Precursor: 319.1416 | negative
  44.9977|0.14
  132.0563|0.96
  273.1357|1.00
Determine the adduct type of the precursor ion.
[M+HCOO]-
Candidate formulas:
C6H20ClFN8O (+0.5 ppm), C14H18N4O2 (+1.5 ppm), C11H19FN4O3 (-2.6 ppm), C14H26OS2 (+3.2 ppm), C9H19ClN8 (+4.7 ppm); 8 CHNOPSFCl formulas within 5 ppm
MolecularFormula:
C14H18N4O2
Assigned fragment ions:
273.1357 C14H17N4O2-, 132.0563 C7H6N3-
Proposed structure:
CC1(NC(=O)Nc2ccn3ccnc3c2)CCCOC1
Which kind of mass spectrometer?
Orbitrap ID-X
Which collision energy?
NCE 20
